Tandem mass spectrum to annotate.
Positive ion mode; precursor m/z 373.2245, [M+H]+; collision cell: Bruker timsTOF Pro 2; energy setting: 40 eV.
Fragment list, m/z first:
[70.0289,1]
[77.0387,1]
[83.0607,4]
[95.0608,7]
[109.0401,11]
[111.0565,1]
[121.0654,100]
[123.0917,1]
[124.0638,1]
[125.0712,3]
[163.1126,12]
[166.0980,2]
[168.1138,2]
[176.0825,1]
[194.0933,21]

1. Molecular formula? C20H28N4O3
2. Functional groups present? urea, benzene ring, morpholine, pyrazole
3. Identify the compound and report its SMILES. CCCOc1ccc(CNC(=O)N2CCOC(c3cnn(C)c3)C2)c(C)c1
